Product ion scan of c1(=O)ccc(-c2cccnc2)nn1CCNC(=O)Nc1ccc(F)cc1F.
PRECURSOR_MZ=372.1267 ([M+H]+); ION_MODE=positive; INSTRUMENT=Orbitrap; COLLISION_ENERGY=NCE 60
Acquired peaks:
131.060 5
157.063 3 C9H7N3+
159.055 9 C9H7N2O+
172.087 2 C10H10N3+
173.071 3
174.066 15 C9H8N3O+
185.058 5 C10H7N3O+
200.082 100 C11H10N3O+
